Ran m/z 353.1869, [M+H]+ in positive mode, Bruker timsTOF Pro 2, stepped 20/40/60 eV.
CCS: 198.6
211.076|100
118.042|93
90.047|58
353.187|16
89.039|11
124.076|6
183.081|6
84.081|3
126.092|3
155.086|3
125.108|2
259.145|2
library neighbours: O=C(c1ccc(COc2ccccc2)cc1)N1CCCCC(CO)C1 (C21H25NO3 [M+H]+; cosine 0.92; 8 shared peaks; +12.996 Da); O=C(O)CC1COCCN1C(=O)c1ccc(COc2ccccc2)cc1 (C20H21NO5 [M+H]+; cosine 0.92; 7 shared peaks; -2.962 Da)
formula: C21H24N2O3
groups: amide, benzene ring, piperidine
smiles: CC(=O)N1CCC(NC(=O)c2ccc(COc3ccccc3)cc2)CC1
